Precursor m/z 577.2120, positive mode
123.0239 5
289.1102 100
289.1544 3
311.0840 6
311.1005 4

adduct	[2M+H]+
formula	C14H13FN4O2
rdbe	10
name	N-(1-cyanobutan-2-yl)-5-(4-fluorophenyl)-1,2,4-oxadiazole-3-carboxamide
smiles	CCC(CC#N)NC(=O)c1noc(-c2ccc(F)cc2)n1
instrument	Bruker timsTOF Pro 2
collision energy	20 eV
ccs	234.9
